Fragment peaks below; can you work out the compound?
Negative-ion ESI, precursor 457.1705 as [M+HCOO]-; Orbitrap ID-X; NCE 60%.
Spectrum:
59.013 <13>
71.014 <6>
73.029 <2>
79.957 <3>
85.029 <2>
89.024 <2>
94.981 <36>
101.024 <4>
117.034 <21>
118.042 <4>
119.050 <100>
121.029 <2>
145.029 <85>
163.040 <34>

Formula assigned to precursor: C21H29O11-. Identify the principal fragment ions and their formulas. 163.040 C9H7O3-, 145.029 C9H5O2-, 119.050 C8H7O-. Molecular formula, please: C20H28O9. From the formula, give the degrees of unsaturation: 7. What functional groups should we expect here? ester, phenol, alcohol, glycoside, benzene ring. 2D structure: CC(CC(C)OC1OC(CO)C(O)C(O)C1O)OC(=O)C=Cc1ccc(O)cc1. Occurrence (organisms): Vaccinium myrtillus.
